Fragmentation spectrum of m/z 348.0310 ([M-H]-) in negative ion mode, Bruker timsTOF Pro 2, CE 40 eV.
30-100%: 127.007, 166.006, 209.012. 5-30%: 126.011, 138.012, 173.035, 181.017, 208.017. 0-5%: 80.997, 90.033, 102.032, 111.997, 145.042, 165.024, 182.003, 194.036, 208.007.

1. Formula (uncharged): C16H13Cl2N3O2
2. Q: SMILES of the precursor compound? Clc1ccc(NC(=O)C2CC(=O)N(c3ccccc3Cl)C2)nc1
3. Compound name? 1-(2-chlorophenyl)-N-(5-chloropyridin-2-yl)-5-oxopyrrolidine-3-carboxamide
